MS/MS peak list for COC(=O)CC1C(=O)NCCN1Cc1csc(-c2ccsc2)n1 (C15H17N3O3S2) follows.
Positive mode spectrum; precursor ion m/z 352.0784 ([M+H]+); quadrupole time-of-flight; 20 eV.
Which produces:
156.066 4 C7H10NO3+
172.084 2 C7H12N2O3+
179.994 86 C8H6NS2+
181.994 11
250.047 5 C11H12N3S2+
278.042 100 C12H12N3OS2+
280.038 11
292.058 11 C13H14N3OS2+
320.052 18 C14H14N3O2S2+
322.049 3
324.084 10 C14H18N3O2S2+
334.068 9 C15H16N3O2S2+
352.079 62 C15H18N3O3S2+
